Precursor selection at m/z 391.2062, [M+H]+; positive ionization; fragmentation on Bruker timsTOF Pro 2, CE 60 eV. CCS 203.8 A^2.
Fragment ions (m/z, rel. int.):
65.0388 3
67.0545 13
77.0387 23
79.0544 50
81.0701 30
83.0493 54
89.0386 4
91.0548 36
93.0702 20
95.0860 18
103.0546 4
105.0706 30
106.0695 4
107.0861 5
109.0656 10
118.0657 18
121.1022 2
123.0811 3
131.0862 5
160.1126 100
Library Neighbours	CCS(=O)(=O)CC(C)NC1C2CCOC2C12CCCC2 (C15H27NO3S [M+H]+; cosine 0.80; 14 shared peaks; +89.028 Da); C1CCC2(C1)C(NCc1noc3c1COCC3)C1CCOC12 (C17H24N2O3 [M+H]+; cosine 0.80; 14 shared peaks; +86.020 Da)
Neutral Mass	390.1977
Formula	C21H30N2O3S
Fragments	160.1126 C11H14N+, 105.0706 C8H9+, 93.0702 C7H9+, 91.0548 C7H7+, 83.0493 C5H7O+, 81.0701 C6H9+, 79.0544 C6H7+, 77.0387 C6H5+
Smiles	O=S(=O)(c1ccc(CNC2C3CCOC3C23CCCC3)cc1)N1CCCC1
